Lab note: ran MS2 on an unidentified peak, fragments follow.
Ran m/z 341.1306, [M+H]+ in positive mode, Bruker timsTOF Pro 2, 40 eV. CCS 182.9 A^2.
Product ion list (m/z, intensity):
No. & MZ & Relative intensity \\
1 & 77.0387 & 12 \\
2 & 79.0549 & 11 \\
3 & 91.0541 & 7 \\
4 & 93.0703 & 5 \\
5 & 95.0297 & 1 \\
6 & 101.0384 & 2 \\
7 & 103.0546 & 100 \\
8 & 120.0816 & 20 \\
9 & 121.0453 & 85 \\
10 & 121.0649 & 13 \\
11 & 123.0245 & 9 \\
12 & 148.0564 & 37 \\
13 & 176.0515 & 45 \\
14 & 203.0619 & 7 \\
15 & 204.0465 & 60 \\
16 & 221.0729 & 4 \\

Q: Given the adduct [M+H]+, what is the neutral mass? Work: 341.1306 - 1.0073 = 340.1233 Da.
Of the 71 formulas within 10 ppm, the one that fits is C19H17FN2O3 (+2.9 ppm, RDBE 12).
MS2 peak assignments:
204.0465 C11H7FNO2+, loss of C8H11NO
176.0515 C10H7FNO+, loss of C9H11NO2
148.0564 C9H7FN+, loss of C10H11NO3
121.0649 C8H9O+, loss of C11H9FN2O2
103.0546 C8H7+, loss of C11H11FN2O3
Fragment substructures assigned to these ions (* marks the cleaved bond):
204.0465 *C(=O)Cc1coc(-c2ccc(F)cc2)n1
176.0515 *Cc1coc(-c2ccc(F)cc2)n1
121.0649 *C(CO)c1ccccc1
103.0546 *CC(*)c1ccccc1
Everything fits c1cc(-c2nc(CC(=O)NC(CO)c3ccccc3)co2)ccc1F, a C19H17FN2O3 molecule.
